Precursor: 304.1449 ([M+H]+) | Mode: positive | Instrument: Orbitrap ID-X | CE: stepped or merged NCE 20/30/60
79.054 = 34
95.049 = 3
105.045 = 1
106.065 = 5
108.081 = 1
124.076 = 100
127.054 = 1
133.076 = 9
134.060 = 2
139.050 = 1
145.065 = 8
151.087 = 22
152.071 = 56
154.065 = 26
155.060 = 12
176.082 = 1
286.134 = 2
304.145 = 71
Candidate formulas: C19H17N3O (+1.5 ppm), C11H18F5N3O (+2.0 ppm), C8H20ClF2N7O (-3.2 ppm), C9H18FN9S (-4.5 ppm), C18H22ClNO (-4.5 ppm); 15 CHNOPSFCl formulas within 5 ppm
Chemical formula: C19H17N3O
Calculated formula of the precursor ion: C19H18N3O+
Structure, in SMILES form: CCc1ccc(C(=O)NN=Cc2cccc3ccccc23)nc1
